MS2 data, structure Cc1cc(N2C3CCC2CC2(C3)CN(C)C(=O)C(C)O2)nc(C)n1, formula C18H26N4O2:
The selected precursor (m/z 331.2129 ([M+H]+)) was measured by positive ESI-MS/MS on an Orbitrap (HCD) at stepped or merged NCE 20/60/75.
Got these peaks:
m/z Abund Annotation
83.060 33
105.070 46 C8H9+
124.087 188 C6H10N3+
136.112 29 C9H14N+
150.102 37 C8H12N3+
190.134 95 C11H16N3+
231.161 27 C13H19N4+
331.213 1000 C18H27N4O2+
